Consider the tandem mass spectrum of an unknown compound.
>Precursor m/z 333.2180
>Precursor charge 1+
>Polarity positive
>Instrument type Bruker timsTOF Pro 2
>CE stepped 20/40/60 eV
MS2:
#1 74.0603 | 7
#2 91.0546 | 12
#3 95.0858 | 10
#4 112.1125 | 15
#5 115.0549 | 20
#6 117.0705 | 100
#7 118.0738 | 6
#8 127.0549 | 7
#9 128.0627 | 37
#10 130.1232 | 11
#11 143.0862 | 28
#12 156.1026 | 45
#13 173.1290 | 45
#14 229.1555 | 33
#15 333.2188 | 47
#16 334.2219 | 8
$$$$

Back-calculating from [M+H]+, 333.2180 - 1.0073 yields a neutral mass of 332.2107 Da.
Against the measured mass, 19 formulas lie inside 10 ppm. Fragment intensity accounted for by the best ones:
C16H29FN2O4 -1.2 ppm, 45%
C19H28N2O3 +2.2 ppm, 98%
C17H25FN6 -5.3 ppm, 60%
C12H25FN8O2 +6.8 ppm, 49%
C24H28O -9.9 ppm, 56%
Discriminating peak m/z 173.1290: C19H28N2O3 explains as C8H17N2O2+; C17H25FN6 has no candidate.
C19H28N2O3 is favoured by the fragmentation data (+2.2 ppm; RDBE 7).
Fragment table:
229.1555 C11H21N2O3+, loss of C8H8
173.1290 C8H17N2O2+, loss of C11H12O
156.1026 C8H14NO2+, loss of C11H15NO
143.0862 C11H11+, loss of C8H18N2O3
128.0627 C10H8+, loss of C9H21N2O3
117.0705 C9H9+, loss of C10H20N2O3
115.0549 C9H7+, loss of C10H22N2O3
112.1125 C7H14N+, loss of C12H15NO3
91.0546 C7H7+, loss of C12H22N2O3; benzyl/tropylium
Conclusion: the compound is c1(C2CC(NC(=O)N3CC(C)CC(CO)C3)CCO2)ccccc1, formula C19H28N2O3.
